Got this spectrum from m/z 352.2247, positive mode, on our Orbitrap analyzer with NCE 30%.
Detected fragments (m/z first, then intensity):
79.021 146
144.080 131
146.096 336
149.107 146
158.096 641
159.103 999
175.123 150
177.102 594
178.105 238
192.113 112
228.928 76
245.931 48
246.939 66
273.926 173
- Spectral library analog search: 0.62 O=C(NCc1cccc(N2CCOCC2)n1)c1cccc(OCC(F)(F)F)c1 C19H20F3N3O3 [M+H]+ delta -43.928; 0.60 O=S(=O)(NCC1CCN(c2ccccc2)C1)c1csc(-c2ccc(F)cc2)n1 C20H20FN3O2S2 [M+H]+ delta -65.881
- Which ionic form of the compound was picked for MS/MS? [M]+
- Formula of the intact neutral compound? C21H28N4O
- Which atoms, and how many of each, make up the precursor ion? C21H28N4O+
- Interpreted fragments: 177.102 C10H13N2O+, 175.123 C11H15N2+, 158.096 C11H12N+, 149.107 C9H13N2+, 146.096 C10H12N+
- In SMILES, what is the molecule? CCCn1ncc(C(=O)NCC2CCN(c3ccccc3)C2)c1C1CC1
- What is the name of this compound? 5-cyclopropyl-N-[(1-phenylpyrrolidin-3-yl)methyl]-1-propyl-1H-pyrazole-4-carboxamide
